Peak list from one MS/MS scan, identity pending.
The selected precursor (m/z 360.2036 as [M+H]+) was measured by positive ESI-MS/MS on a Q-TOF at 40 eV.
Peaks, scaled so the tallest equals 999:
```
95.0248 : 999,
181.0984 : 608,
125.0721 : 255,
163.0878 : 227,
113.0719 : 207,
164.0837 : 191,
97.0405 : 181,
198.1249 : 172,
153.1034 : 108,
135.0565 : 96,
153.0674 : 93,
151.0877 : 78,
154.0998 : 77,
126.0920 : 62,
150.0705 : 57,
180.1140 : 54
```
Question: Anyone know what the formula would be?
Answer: C18H25N5O3
Question: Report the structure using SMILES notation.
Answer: n1(CC2CCC2)nccc1C(=O)NC1COCC1Oc1cnn(CC)c1
